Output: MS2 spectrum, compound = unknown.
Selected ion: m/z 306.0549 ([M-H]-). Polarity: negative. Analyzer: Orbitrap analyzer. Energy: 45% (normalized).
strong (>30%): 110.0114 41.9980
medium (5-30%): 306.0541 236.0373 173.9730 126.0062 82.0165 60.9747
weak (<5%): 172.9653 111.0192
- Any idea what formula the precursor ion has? C13H12N3O4S-
- Assign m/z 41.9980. CNO-
- Substructure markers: 41.9980 = cyanate
- what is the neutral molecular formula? C13H13N3O4S
- Degree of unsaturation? 9
- Suggested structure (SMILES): O=c1[nH]cc(S(=O)(=O)N2CCc3ccccc3C2)c(=O)[nH]1
